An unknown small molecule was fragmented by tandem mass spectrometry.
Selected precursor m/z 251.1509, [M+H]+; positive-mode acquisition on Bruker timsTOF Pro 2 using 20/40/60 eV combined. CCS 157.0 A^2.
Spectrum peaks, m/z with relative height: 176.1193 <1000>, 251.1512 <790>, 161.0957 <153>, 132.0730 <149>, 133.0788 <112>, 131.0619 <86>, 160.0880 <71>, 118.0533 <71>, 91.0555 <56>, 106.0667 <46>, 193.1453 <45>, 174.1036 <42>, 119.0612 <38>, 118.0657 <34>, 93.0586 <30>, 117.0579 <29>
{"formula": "C12H18N4O2", "smiles": "CN(C)c1ccc(C2CCCN2C(=O)CO)nn1"}
